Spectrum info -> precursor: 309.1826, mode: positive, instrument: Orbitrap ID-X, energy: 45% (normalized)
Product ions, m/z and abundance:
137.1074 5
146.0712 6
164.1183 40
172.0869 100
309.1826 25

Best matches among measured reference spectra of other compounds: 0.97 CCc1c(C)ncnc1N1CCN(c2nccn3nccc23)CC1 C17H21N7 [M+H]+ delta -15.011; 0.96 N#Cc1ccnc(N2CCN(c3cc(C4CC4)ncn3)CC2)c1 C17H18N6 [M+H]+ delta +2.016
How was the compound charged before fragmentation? [M+H]+
Uncharged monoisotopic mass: 308.1749
What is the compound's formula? C17H20N6
Major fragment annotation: 172.0869 C10H10N3+; 164.1183 C9H14N3+; 146.0712 C8H8N3+
Neutral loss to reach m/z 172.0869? C7H11N3
Which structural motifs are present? nitrile; pyridine; piperazine; pyrimidine
Compound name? 2-[4-(6-ethyl-2-methylpyrimidin-4-yl)piperazin-1-yl]pyridine-4-carbonitrile
Structure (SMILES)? CCc1cc(N2CCN(c3cc(C#N)ccn3)CC2)nc(C)n1
